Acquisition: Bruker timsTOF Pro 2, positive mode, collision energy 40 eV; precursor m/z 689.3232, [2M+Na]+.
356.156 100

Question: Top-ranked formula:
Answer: C15H22F3N3O2
Question: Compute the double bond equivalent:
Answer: 5
